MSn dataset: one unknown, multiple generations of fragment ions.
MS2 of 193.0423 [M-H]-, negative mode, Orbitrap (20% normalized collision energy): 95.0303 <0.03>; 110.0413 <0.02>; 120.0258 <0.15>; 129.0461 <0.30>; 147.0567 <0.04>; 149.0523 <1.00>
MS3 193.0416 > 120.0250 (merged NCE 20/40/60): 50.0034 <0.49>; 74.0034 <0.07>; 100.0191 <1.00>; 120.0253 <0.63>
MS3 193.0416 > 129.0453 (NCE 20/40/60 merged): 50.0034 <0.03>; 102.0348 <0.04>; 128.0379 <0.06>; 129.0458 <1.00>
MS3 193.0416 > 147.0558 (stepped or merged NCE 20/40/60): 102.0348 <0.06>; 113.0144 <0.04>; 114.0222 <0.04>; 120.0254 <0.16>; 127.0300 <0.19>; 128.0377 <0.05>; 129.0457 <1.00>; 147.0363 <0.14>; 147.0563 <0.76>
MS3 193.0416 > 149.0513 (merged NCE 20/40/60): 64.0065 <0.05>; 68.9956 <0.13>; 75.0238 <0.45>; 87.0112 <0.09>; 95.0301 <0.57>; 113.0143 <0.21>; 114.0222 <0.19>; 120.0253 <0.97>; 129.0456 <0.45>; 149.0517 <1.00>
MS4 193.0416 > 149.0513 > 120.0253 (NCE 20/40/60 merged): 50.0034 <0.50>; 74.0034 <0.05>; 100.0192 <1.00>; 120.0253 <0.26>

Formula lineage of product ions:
C9H6FN2O2- -(C2H3NO2)-> C7H3FN-
C9H6FN2O2- -(CHFO2)-> C8H5N2-
C9H6FN2O2- -(CO2)-> C8H6FN2- -(CH3N)-> C7H3FN-
So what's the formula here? C9H7FN2O2. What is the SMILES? Cn1ncc2ccc(F)c(C(=O)O)c21. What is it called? 6-fluoro-1-methyl-1H-indazole-7-carboxylic acid.
